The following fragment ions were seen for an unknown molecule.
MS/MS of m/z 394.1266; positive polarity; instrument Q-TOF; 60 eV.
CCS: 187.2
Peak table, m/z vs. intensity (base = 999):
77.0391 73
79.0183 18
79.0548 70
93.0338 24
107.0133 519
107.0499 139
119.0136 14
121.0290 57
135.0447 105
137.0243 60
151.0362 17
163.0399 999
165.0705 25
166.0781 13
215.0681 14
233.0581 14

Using [M+H]+, the arithmetic 394.1266 - 1.0073 gives 393.1193 Da for M.
139 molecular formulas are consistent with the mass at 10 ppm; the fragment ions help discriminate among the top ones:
C15H16FN7O5 -0.9 ppm, 100%
C20H18F3NO4 +1.4 ppm, 100%
C18H15N7O4 +2.0 ppm, 100%
C16H20N5O5P -2.2 ppm, 100%
Fragment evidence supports C20H18F3NO4 and C18H15N7O4 equally; accepted formula C20H18F3NO4 at +1.4 ppm with RDBE 11.
Annotated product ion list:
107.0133 C6H3O2+, loss of C14H16F3NO2
79.0548 C6H7+, loss of C14H12F3NO4
77.0391 C6H5+, loss of C14H14F3NO4; phenyl
Assign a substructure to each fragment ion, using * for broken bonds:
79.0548 *c1cccc(*)c1
77.0391 *c1cccc(*)c1
Matched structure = 4-(2,3-dihydro-1,4-benzodioxine-5-carbonyl)-2-[3-(trifluoromethyl)phenyl]morpholine, C20H18F3NO4, O=C(c1cccc2c1OCCO2)N1CCOC(c2cccc(C(F)(F)F)c2)C1
